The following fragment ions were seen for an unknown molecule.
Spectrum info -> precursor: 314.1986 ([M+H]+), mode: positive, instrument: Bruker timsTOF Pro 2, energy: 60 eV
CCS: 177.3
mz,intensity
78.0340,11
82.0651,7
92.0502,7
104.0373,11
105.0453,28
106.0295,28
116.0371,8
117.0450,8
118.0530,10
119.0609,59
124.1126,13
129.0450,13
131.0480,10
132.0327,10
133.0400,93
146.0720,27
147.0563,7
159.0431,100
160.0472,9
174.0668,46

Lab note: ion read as [M+H]+, so M = 314.1986 - 1.0073 = 313.1913 Da.
We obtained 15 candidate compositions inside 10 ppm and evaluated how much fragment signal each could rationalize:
C14H24FN5O2 -0.3 ppm, 38%
C15H28N3O2P -1.9 ppm, 38%
C9H25ClFN9 +2.5 ppm, 34%
C17H23N5O +3.4 ppm, 98%
C14H27N5OS -7.4 ppm, 34%
Top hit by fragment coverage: C17H23N5O [+3.4 ppm, RDBE 9]
Main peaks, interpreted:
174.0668 C9H8N3O+, loss of C8H16N2
159.0431 C8H5N3O+, loss of C9H19N2
146.0720 C8H8N3+, loss of C9H16N2O
133.0400 C7H5N2O+, loss of C10H19N3
129.0450 C8H5N2+, loss of C9H19N3O
124.1126 C8H14N+, loss of C9H10N4O
119.0609 C7H7N2+, loss of C10H17N3O
106.0295 C6H4NO+, loss of C11H20N4
105.0453 C6H5N2+, loss of C11H19N3O
In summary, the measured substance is CC1CN(C2CC2)CC1NC(=O)c1c[nH]cc1-c1cnn(C)c1, of composition C17H23N5O.
Stereochemical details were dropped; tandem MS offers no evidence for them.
